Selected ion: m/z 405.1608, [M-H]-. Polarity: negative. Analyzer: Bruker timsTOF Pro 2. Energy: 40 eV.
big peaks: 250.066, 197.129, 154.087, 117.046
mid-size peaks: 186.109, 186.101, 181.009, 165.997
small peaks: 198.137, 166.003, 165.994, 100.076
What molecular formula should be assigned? C19H26N4O4S. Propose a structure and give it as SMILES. CC(NC(=O)C(C)(C)C)C(=O)N1CCN(S(=O)(=O)c2ccc(C#N)cc2)CC1. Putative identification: N-{1-[4-(4-cyanobenzenesulfonyl)piperazin-1-yl]-1-oxopropan-2-yl}-2,2-dimethylpropanamide.
